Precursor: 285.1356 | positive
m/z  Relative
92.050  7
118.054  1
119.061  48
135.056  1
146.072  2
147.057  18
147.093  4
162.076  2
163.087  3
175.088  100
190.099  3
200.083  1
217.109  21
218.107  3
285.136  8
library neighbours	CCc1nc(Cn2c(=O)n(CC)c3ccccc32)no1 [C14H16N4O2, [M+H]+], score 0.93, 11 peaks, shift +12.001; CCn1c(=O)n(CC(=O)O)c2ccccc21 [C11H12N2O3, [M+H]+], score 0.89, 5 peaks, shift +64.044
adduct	[M+H]+
neutral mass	284.1273
formula	C15H16N4O2
fragments	217.109 C11H13N4O+; 175.088 C10H11N2O+; 147.093 C9H11N2+; 147.057 C8H7N2O+; 119.061 C7H7N2+
groups	benzene ring, imidazole
name	1-[(5-cyclopropyl-1,2,4-oxadiazol-3-yl)methyl]-3-ethyl-2,3-dihydro-1H-1,3-benzodiazol-2-one
smiles	CCn1c(=O)n(Cc2noc(C3CC3)n2)c2ccccc21
instrument	Bruker timsTOF Pro 2
collision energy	20/40/60 eV combined
